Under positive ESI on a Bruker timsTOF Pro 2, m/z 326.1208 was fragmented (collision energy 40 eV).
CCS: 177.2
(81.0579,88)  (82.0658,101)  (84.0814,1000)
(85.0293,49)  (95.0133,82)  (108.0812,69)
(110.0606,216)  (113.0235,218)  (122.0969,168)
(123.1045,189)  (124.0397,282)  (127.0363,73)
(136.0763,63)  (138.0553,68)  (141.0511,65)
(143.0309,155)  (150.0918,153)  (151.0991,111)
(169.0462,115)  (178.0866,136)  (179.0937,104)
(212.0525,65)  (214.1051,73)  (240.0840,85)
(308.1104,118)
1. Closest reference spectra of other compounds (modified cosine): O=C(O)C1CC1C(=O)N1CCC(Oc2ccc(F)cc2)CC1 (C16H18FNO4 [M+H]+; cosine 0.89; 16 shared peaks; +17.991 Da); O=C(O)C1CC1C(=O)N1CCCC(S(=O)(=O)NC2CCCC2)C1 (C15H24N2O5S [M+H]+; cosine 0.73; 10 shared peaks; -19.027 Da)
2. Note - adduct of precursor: [M+H]+
3. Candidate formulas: C9H17F2N7O2S (+0.8 ppm), C12H19N7S2 (-2.5 ppm), C16H17F2NO4 (+2.9 ppm), C14H22F3NS2 (-3.2 ppm); 51 CHNOPSFCl formulas within 10 ppm
4. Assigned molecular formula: C16H17F2NO4
5. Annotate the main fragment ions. 178.0866 C10H12NO2+; 150.0918 C9H12NO+; 143.0309 C7H5F2O+; 124.0397 C6H6NO2+; 123.1045 C8H13N+; 122.0969 C8H12N+; 113.0235 C5H5O3+; 84.0814 C5H10N+
6. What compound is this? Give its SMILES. O=C(O)C1CC1C(=O)N1CCC(Oc2ccc(F)cc2F)CC1
